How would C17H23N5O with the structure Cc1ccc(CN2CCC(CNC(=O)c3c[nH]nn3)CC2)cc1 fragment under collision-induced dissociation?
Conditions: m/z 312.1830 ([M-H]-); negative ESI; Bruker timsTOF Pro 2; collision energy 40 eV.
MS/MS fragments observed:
strong (>30%): 206.1043 312.1832
medium (5-30%): 68.0251 95.0124 124.0388 150.0538 163.0622
weak (<5%): 82.0173 151.0631 165.0789
CCS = 193.5
